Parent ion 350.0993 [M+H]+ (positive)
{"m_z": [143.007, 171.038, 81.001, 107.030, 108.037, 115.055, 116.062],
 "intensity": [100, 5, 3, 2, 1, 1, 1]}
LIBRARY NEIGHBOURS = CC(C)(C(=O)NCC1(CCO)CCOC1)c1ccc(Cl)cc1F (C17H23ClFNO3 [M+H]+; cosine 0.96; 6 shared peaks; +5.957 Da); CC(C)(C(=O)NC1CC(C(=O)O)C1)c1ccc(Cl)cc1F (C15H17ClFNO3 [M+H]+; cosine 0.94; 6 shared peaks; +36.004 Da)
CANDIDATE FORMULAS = C15H21ClFNO3S (+1.6 ppm), C11H19F4N3OS2 (+4.2 ppm), C13H18ClF2N5S (-5.5 ppm), C8H15F4N7O2S (-6.8 ppm); 97 CHNOPSFCl formulas within 10 ppm
FORMULA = C15H21ClFNO3S
PRECURSOR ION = C15H22ClFNO3S+
FRAGMENTS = 171.038 C9H9ClF+
SMILES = c1c(Cl)ccc(C(C)(C)C(=O)NC(C)CCS(C)(=O)=O)c1F
INSTRUMENT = Bruker timsTOF Pro 2
COLLISION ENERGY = 60 eV
CCS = 175.1
